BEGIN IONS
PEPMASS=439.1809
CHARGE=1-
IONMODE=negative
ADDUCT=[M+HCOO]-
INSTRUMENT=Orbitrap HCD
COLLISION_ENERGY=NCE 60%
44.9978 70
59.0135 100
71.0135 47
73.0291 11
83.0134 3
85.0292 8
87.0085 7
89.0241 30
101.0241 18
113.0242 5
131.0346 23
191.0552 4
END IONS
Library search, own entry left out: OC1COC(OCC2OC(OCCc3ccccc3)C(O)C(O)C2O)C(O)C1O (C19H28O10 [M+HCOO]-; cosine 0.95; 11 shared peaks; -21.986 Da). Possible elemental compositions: C12H30ClF2N6O2P (+0.6 ppm), C11H26ClF3N8O2 (+1.9 ppm), C17H30O10 (-3.0 ppm), C15H30ClF3N2O4 (-4.9 ppm); 52 CHNOPSFCl formulas within 5 ppm. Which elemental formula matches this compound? C17H30O10. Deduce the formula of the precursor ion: C18H31O12-. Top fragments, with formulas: 131.0346 C5H7O4-, 101.0241 C4H5O3-, 89.0241 C3H5O3-, 85.0292 C4H5O2-, 73.0291 C3H5O2-, 71.0135 C3H3O2-, 59.0135 C2H3O2-, 44.9978 CHO2-. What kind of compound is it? Fatty Acyls / Fatty acyl glycosides. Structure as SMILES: CCC=CCCOC1OC(COC2OCC(O)C(O)C2O)C(O)C(O)C1O. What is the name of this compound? (Z)-3-Hexenylvicianoside.
